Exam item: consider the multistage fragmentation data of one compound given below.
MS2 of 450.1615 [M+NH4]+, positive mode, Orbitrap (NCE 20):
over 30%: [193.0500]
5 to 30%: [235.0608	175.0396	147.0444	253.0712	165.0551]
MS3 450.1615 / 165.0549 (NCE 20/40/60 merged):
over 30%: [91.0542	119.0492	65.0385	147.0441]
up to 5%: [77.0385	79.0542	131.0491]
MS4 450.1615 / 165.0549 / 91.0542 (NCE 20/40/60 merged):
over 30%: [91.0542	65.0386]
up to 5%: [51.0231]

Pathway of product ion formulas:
C18H28NO12+, minus C9H19NO9 gives C9H9O3+, minus C2H2O3 gives C7H7+
Question: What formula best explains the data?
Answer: C18H24O12
Question: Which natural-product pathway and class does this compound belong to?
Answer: Terpenoids; Monoterpenoids
Question: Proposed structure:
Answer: C1(COC(C)=O)=CC(O)C2C(C(=O)O)=COC(OC3OC(CO)C(O)C(O)C3O)C12
Question: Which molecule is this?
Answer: Asperulosidic acid
Question: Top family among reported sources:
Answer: Rubiaceae
